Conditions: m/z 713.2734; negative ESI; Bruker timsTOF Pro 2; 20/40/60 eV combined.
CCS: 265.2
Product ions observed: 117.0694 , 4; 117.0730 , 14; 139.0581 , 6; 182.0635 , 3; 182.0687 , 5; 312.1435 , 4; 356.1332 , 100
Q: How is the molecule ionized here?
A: [2M-H]-
Q: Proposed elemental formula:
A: C20H23NO3S
Q: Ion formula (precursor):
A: C40H45N2O6S2-
Q: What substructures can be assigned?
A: carboxylic acid, amide, benzene ring, pyrrolidine, thiophene
Q: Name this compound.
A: rac-(3R,4R)-1-(5-methyl-4-propylthiophene-2-carbonyl)-4-phenylpyrrolidine-3-carboxylic acid
Q: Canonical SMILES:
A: CCCc1cc(C(=O)N2CC(C(=O)O)C(c3ccccc3)C2)sc1C
